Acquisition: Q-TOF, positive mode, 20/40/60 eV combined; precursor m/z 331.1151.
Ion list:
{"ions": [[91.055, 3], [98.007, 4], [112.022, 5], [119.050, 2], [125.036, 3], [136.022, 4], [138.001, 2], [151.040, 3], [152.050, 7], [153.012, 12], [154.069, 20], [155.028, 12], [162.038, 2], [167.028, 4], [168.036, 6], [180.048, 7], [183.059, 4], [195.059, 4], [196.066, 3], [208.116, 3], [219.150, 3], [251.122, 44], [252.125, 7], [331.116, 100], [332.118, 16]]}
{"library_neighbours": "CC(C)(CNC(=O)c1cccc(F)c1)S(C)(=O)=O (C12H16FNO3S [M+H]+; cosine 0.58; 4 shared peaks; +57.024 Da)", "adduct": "[M+H]+", "candidate_formulas": "C14H14N6O4 (+0.5 ppm), C14H22N2O3S2 (+1.9 ppm), C8H23N6O2PS2 (+5.1 ppm), C14H17ClF2N4O (+5.8 ppm), C14H14F4N4O (-7.7 ppm); 69 CHNOPSFCl formulas within 10 ppm", "formula": "C14H22N2O3S2", "fragments": "251.122 C13H19N2OS+, 180.048 C9H10NOS+, 168.036 C7H8N2OS+, 167.028 C7H7N2OS+, 155.028 C6H7N2OS+, 154.069 C8H12NS+, 153.012 C6H5N2OS+, 112.022 C5H6NS+", "rdbe": "5", "smiles": "CC(C)(CNC(=O)c1scnc1C1CCCC1)S(C)(=O)=O"}
